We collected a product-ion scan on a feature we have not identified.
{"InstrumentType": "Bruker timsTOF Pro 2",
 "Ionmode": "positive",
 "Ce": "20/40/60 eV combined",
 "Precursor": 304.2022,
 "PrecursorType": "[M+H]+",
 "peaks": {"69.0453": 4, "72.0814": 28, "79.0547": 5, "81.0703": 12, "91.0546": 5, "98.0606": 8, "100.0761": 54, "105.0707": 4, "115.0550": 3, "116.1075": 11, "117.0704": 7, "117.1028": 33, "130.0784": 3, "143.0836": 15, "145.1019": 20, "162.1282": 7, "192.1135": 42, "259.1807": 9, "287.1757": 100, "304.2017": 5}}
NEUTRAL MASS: 303.1947
PRECURSOR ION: C17H26N3O2+
FRAGMENTS: 287.1757 C17H23N2O2+; 192.1135 C10H14N3O+; 100.0761 C5H10NO+
NEUTRAL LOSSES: H3N (ammonia) to 287.1757
DIAGNOSTIC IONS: 91.0546 = benzyl/tropylium
FORMULA: C17H25N3O2
RDBE: 7
GROUPS: amide; urea; benzene ring
NAME: 2,2-dimethyl-3-({[(2-methyl-2,3-dihydro-1H-inden-2-yl)methyl]carbamoyl}amino)propanamide
SMILES: CC1(CNC(=O)NCC(C)(C)C(N)=O)Cc2ccccc2C1
